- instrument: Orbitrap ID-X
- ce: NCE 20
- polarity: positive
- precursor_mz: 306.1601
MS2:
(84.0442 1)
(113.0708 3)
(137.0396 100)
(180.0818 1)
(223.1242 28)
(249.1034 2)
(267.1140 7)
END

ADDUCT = [M+H]+
CANDIDATE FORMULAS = C19H19N3O (0.0 ppm), C13H24ClF4N (-1.7 ppm), C16H20FN3O2 (-3.7 ppm), C14H19F4N3 (+4.3 ppm); 10 CHNOPSFCl formulas within 5 ppm
FORMULA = C16H20FN3O2
FRAGMENTS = 223.1242 C12H16FN2O+, 137.0396 C8H6FO+, 113.0708 C5H9N2O+
SMILES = Cc1ccc(C(=O)N2CCN(C(=O)NC3CC3)CC2)cc1F
